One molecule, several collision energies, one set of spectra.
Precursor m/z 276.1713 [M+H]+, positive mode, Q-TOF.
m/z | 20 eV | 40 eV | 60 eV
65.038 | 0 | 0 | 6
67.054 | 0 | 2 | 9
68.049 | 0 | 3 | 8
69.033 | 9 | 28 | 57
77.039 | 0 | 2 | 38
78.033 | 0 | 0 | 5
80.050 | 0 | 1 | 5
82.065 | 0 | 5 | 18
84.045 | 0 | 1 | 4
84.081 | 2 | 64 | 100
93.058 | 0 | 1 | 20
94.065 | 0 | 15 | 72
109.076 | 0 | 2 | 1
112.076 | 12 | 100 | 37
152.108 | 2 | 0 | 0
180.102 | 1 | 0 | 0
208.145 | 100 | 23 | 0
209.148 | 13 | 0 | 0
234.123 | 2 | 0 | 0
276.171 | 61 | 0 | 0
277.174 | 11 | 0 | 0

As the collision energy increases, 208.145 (C11H18N3O+) gives way to 84.081 (C5H10N+) as the dominant ion.
List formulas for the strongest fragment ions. 208.145 C11H18N3O+; 112.076 C6H10NO+; 94.065 C6H8N+; 93.058 C6H7N+; 84.081 C5H10N+; 82.065 C5H8N+; 69.033 C4H5O+. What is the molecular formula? C15H21N3O2. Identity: 4-(3-cyclobutyl-1,2,4-oxadiazol-5-yl)-1-cyclopropanecarbonylpiperidine. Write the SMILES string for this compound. O=C(C1CC1)N1CCC(c2nc(C3CCC3)no2)CC1.
